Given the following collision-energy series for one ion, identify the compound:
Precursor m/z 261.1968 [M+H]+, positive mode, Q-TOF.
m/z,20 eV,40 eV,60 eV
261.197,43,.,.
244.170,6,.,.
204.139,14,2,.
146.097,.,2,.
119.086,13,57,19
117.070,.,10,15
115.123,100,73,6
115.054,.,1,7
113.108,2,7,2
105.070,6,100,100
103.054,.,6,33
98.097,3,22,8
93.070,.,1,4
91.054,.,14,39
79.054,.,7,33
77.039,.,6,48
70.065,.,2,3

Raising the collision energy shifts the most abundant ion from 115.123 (C6H15N2+) to 105.070 (C8H9+).
Which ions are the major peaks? 204.139 C13H18NO+; 119.086 C9H11+; 117.070 C9H9+; 115.123 C6H15N2+; 105.070 C8H9+; 103.054 C8H7+; 98.097 C6H12N+; 91.054 C7H7+
Q: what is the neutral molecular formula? C16H24N2O
Molecular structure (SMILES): Cc1ccccc1CCC(=O)N1CC(C)NC(C)C1
What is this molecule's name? 1-(3,5-dimethylpiperazin-1-yl)-3-(2-methylphenyl)propan-1-one
